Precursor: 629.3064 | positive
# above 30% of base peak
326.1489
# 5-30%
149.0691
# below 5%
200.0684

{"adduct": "[2M+Na]+", "neutral_mass": "303.1583", "formula": "C16H21N3O3", "smiles": "CCCCC(=O)Nc1nonc1-c1ccc(OC(C)C)cc1", "instrument": "Bruker timsTOF Pro 2", "collision_energy": "20/40/60 eV combined", "ccs": "277.9"}
